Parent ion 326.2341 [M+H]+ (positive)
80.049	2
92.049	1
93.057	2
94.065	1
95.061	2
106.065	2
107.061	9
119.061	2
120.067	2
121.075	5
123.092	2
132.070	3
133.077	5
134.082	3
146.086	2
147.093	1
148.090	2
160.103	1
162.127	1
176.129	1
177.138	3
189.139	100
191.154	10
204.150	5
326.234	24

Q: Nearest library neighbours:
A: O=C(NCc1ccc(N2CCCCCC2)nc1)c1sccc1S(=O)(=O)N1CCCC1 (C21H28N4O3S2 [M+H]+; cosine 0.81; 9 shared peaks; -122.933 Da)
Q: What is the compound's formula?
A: C19H27N5
Q: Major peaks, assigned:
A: 191.154 C12H19N2+; 189.139 C12H17N2+; 107.061 C6H7N2+
Q: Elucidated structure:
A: Cc1nccnc1C(C)NCc1ccc(N2CCCCCC2)nc1
Q: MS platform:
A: Bruker timsTOF Pro 2
Q: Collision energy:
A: stepped 20/40/60 eV
Q: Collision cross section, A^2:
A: 185.7
